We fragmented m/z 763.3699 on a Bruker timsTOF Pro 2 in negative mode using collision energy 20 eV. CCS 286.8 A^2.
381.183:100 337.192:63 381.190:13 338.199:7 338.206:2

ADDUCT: [2M-H]-
NEUTRAL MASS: 382.1893
FORMULA: C22H26N2O4
RDBE: 11
SMILES: CC1CN(Cc2ccc(C(=O)NC(C(=O)O)c3ccccc3)cc2)CC(C)O1
